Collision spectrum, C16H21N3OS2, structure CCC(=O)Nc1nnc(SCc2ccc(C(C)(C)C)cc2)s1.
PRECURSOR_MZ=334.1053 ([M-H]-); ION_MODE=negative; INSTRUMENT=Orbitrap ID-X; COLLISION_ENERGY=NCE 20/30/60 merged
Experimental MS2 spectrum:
57.9752 468 / 97.0403 241 / 130.9613 644 [C2HN3S2-] / 186.9874 1000 [C5H5N3OS2-] / 188.0182 22 / 334.1036 266 [C16H20N3OS2-]
